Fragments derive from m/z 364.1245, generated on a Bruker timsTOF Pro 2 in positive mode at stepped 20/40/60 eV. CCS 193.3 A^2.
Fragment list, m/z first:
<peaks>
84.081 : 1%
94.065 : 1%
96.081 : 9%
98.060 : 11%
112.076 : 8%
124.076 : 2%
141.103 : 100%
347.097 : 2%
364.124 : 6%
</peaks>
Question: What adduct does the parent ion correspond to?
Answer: [M+H]+
Question: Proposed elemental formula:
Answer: C16H18FN5O2S
Question: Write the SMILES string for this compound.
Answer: NC(=O)C1CCN(Cc2nnc(C(=O)Nc3ccc(F)cc3)s2)CC1
